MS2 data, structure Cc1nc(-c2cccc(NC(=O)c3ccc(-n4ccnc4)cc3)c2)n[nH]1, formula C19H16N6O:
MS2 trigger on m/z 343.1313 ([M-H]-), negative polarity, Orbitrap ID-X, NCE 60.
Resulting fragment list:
41.998 | 75 <CNO->; 67.030 | 276 <C3H3N2->; 115.030 | 61; 143.061 | 668 <C9H7N2->; 156.033 | 60; 156.057 | 271 <C9H6N3->; 157.041 | 47; 157.064 | 51 <C9H7N3->; 199.063 | 1000 <C10H7N4O->
